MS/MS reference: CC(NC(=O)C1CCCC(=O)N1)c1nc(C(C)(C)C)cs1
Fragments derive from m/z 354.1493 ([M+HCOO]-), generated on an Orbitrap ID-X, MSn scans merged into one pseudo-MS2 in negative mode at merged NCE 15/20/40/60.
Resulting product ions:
44.9977 / 66 | 58.9960 / 24 | 65.9981 / 22 | 81.9754 / 24 | 124.0226 / 53
125.0305 / 293 | 140.0539 / 999 | 167.0825 / 34 | 308.1048 / 28 | 308.1436 / 844
